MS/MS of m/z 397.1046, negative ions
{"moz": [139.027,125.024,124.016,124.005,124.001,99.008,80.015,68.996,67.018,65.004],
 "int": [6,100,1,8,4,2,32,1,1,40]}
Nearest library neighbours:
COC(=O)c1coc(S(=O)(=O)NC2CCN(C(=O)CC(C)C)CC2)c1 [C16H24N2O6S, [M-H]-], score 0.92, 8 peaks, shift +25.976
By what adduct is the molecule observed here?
[M-H]-
Formula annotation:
C15H21F3N2O5S
Key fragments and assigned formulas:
125.024 C6H5O3-, 65.004 C4HO-
Compound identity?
methyl 5-({1-[1-(2,2,2-trifluoroethyl)piperidin-4-yl]ethyl}sulfamoyl)furan-3-carboxylate
What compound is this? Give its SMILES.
COC(=O)c1coc(S(=O)(=O)NC(C)C2CCN(CC(F)(F)F)CC2)c1
Instrument:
Bruker timsTOF Pro 2
CE:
60 eV
CCS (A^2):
190.4
